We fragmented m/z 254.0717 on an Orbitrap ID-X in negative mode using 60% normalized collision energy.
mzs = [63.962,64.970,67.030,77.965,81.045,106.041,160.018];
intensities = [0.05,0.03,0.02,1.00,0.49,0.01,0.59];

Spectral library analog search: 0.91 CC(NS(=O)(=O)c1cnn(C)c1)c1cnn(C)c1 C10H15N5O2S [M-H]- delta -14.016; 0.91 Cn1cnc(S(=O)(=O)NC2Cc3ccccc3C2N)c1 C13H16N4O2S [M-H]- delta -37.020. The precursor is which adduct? [M-H]-. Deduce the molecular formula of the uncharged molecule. C9H13N5O2S. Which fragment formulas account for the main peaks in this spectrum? 160.018 C4H6N3O2S-; 81.045 C4H5N2-; 77.965 NO2S-. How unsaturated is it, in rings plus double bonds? 6. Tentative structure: Cc1[nH]ncc1CNS(=O)(=O)c1cn(C)cn1.
